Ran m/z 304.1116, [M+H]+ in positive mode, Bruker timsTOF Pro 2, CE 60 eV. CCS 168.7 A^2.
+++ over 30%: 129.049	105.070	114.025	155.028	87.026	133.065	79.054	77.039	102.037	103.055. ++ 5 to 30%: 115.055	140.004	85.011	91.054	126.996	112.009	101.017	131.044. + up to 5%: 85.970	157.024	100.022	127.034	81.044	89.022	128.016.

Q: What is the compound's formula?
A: C15H17N3O2S
Q: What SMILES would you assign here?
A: CCc1cnc(NC(=O)NC2c3ccccc3CC2O)s1
